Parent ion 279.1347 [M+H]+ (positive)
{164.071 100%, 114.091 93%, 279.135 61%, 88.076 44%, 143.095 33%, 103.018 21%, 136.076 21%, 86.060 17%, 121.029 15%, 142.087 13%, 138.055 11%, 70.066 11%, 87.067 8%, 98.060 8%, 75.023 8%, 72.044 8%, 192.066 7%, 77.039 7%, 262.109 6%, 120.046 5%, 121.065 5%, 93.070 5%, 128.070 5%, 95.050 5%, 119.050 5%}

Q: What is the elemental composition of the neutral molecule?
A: C14H18N2O4
Q: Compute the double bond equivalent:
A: 7
Q: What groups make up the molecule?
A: amide, benzene ring, morpholine
Q: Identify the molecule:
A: 4-{[1-(morpholin-4-yl)-1-oxopropan-2-yl]oxy}benzamide
Q: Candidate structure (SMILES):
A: CC(Oc1ccc(C(N)=O)cc1)C(=O)N1CCOCC1
Q: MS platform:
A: Bruker timsTOF Pro 2
Q: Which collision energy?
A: stepped 20/40/60 eV
Q: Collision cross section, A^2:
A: 168.9
